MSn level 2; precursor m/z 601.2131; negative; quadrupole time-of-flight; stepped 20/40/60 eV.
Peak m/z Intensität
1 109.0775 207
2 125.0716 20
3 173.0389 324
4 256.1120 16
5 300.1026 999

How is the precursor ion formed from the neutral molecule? [2M-H]-
Monoisotopic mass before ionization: 301.1096
Suggest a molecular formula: C12H19N3O4S
Major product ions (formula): 300.1026 C12H18N3O4S-; 173.0389 C6H9N2O2S-; 109.0775 C6H9N2-
Which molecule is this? rac-(2R,5R)-5-methyl-1-{[2-(propan-2-yl)-1H-imidazol-4-yl]sulfonyl}pyrrolidine-2-carboxylic acid
Candidate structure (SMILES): CC(C)c1nc(S(=O)(=O)N2C(C)CCC2C(=O)O)c[nH]1
